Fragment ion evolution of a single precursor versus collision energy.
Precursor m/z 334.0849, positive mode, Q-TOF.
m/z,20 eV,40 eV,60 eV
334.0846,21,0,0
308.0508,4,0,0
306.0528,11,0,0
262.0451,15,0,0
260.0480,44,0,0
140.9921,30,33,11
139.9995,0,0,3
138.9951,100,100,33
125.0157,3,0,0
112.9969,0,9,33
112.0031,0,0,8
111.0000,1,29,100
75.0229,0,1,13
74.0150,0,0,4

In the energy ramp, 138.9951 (C7H4ClO+) starts as the base peak and 111.0000 (C6H4Cl+) ends as it.
{"adduct": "[M+H]+", "fragments": "306.0528 C15H13ClNO4+, 260.0480 C14H11ClNO2+, 138.9951 C7H4ClO+, 111.0000 C6H4Cl+, 75.0229 C6H3+", "formula": "C17H16ClNO4", "smiles": "c1cc(Cl)cc(C(=O)Nc2cccc(OCC(=O)OCC)c2)c1", "name": "ethyl 2-[3-(3-chlorobenzamido)phenoxy]acetate"}
